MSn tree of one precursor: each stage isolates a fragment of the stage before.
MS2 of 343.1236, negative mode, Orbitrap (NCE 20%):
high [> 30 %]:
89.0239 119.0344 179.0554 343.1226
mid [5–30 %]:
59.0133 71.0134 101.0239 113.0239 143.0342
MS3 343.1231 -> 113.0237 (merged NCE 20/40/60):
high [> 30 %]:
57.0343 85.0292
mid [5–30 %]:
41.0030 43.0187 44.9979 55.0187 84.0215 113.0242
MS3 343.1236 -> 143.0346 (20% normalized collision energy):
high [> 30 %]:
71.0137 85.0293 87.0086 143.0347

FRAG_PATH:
C12H23O11- -(C7H18O8)-> C5H5O3-
C12H23O11- -(C6H16O7)-> C6H7O4-
Precursor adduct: [M-H]-. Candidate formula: C12H24O11. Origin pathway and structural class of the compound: Carbohydrates > Saccharides > Disaccharides. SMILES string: OCC(O)C(O)C(OC1OC(CO)C(O)C(O)C1O)C(O)CO.
